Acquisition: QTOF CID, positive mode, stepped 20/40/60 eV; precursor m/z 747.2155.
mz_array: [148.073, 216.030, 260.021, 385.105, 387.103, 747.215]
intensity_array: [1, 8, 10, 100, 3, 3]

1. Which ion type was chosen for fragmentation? [2M+Na]+
2. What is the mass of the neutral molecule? 362.1146
3. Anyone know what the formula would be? C17H19ClN4O3
4. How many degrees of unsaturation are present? 10
5. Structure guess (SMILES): Cc1nc(C(=O)N(CC(C)C(=O)O)C2CC2)nn1-c1ccc(Cl)cc1
